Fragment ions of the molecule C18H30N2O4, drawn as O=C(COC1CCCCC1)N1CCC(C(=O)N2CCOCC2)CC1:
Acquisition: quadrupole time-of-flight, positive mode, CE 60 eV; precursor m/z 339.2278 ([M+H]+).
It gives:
84.0810:100[C5H10N+] 112.0766:33[C6H10NO+] 88.0761:23[C4H10NO+] 96.0815:21[C6H10N+] 142.0872:12[C7H12NO2+] 88.0396:9[C3H6NO2+] 124.0772:9[C7H10NO+] 82.0654:9[C5H8N+] 94.0659:8[C6H8N+] 182.1176:6[C10H16NO2+] 83.0855:5[C6H11+] 70.0661:3[C4H8N+] 109.0403:3 67.0548:2[C5H7+] 68.0503:2[C4H6N+]
Collision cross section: 188.2
